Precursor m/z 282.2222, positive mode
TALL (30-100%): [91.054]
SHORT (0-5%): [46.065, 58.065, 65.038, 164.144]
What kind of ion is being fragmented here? [M+H]+. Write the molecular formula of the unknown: C20H27N. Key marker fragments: 91.054 = benzyl/tropylium. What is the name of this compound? Alverine. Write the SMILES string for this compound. CCN(CCCc1ccccc1)CCCc1ccccc1. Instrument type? Orbitrap ID-X. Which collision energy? 60% (normalized).
